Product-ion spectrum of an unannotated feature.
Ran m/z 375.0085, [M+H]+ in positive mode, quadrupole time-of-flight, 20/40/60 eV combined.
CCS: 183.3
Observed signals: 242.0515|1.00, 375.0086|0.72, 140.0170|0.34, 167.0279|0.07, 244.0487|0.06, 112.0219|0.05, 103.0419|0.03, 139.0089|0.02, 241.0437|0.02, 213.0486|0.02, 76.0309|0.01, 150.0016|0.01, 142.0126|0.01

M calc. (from [M+H]+): 375.0085 - 1.0073 = 374.0012 Da
Taking C14H9F3N2O3S2 from the 198 candidates at 10 ppm (+1.5 ppm error, RDBE 10).
The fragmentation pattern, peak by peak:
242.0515 C13H10N2OS+, loss of CF3O2S
167.0279 C7H7N2OS+, loss of C7H3F3O2S
Candidate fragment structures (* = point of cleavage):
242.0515 *c1ccc(Oc2ncnc3c(C)csc23)cc1
167.0279 *Oc1ncnc2c(C)csc12
The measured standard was 7-methyl-4-(4-trifluoromethanesulfonylphenoxy)thieno[3,2-d]pyrimidine (C14H9F3N2O3S2), SMILES Cc1csc2c(Oc3ccc(S(=O)(=O)C(F)(F)F)cc3)ncnc12.
